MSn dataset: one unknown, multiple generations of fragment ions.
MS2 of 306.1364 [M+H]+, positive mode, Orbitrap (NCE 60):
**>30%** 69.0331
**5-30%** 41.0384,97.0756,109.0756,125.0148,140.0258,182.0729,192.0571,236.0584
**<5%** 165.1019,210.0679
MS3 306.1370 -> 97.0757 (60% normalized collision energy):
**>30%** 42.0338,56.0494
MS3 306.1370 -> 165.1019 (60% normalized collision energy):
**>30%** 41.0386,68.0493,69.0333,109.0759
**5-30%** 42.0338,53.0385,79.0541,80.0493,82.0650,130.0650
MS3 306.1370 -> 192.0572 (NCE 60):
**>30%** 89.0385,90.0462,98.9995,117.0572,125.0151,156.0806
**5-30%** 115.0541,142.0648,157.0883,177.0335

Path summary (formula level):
C16H21ClN3O+ -(C11H12ClNO)-> C5H9N2+
C16H21ClN3O+ -(C7H8ClN)-> C9H13N2O+
C16H21ClN3O+ -(C5H10N2O)-> C11H11ClN+
{"formula": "C16H20ClN3O", "smiles": "Cc1cc(C)n(CC(C)C(=O)Nc2cc(Cl)ccc2C)n1"}
